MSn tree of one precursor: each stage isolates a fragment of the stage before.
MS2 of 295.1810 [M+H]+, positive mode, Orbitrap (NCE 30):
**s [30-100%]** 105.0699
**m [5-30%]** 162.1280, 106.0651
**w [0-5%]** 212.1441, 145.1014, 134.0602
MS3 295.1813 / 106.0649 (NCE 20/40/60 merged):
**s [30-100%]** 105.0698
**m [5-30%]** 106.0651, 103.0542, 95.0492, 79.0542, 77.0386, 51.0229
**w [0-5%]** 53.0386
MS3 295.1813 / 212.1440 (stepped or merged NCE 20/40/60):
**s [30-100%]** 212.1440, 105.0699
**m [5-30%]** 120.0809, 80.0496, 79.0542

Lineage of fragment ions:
C19H23N2O+, minus C12H15NO gives C7H8N+
formula	C19H22N2O
name	N,3-dicyclopropyl-N-[(2-methylphenyl)methyl]-1H-pyrrole-2-carboxamide
smiles	Cc1ccccc1CN(C(=O)c1[nH]ccc1C1CC1)C1CC1
